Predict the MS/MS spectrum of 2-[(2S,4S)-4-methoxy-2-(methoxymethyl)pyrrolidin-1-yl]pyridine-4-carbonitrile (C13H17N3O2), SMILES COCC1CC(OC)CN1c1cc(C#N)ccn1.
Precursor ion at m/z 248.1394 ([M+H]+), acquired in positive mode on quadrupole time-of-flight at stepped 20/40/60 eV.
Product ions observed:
216.1137 [100];
144.0560 [69];
184.0875 [35];
103.0293 [33];
248.1398 [31];
132.0561 [9];
142.0530 [8];
156.0558 [6]
CCS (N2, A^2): 156.5
